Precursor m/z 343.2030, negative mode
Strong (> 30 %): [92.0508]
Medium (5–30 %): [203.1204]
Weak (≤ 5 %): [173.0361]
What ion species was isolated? [M-H]-
Write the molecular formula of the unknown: C20H28N2O3
Main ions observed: 203.1204 C12H15N2O-, 92.0508 C6H6N-
Elucidated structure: O=C(COC1CCCCC1)Nc1ccccc1C(=O)NC1CCCC1
Which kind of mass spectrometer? Bruker timsTOF Pro 2
Energy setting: 60 eV
Collision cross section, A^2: 189.6
